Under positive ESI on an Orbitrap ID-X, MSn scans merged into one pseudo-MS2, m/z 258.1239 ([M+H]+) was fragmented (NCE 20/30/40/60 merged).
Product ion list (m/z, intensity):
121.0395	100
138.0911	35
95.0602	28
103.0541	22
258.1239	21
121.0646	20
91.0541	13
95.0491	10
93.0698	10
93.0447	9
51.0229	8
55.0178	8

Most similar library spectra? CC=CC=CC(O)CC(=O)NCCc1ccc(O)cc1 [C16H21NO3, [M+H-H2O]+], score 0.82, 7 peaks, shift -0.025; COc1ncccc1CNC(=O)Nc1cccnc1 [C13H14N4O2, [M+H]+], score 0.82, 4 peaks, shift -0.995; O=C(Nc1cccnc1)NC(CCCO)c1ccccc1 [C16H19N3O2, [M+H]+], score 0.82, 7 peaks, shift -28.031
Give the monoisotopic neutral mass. 257.1164
Formulas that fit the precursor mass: C6H17ClFN7O (-0.4 ppm), C14H15N3O2 (+0.8 ppm), C9H18F3N3S (-2.8 ppm), C11H16FN3O3 (-3.7 ppm); 8 CHNOPSFCl formulas within 5 ppm
Which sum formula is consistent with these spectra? C14H15N3O2
What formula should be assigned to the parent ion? C14H16N3O2+
What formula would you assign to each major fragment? 138.0911 C8H12NO+; 121.0646 C8H9O+; 121.0395 C6H5N2O+; 103.0541 C8H7+; 95.0602 C5H7N2+
Which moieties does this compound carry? urea, pyridine, pyrrolidine, furan
Resolved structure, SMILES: O=C(Nc1ccncc1)N1CCCC1c1ccco1
